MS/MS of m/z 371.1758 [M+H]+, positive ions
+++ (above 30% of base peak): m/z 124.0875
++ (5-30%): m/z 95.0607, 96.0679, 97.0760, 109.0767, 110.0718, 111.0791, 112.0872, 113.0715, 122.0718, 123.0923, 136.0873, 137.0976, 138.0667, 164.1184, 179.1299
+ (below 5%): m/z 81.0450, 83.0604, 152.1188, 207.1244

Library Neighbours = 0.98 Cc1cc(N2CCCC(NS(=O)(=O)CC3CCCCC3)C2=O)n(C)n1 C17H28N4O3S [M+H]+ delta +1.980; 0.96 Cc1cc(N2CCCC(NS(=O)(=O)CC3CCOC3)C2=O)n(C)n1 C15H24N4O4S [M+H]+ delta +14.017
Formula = C16H26N4O4S
Precursor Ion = C16H27N4O4S+
Fragments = 164.1184 C9H14N3+; 136.0873 C7H10N3+; 124.0875 C6H10N3+; 123.0923 C7H11N2+; 122.0718 C6H8N3+
Rdbe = 6
Smiles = Cc1cc(N2CCCC(NS(=O)(=O)CC3CCCCO3)C2=O)n(C)n1
Instrument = Bruker timsTOF Pro 2
Collision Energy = 60 eV
Ccs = 189.4
